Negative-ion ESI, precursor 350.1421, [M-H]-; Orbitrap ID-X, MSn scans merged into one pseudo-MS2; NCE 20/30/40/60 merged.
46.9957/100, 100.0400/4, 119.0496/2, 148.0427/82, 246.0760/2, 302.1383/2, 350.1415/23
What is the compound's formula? C18H25NO4S. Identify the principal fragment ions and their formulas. 148.0427 C5H10NO2S-, 100.0400 C4H6NO2-, 46.9957 CH3S-. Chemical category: Organic acids and derivatives / Carboxylic acids and derivatives. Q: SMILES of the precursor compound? CSCCC(NC(=O)Cc1ccc2c(c1)CCC(C)(C)O2)C(=O)O.
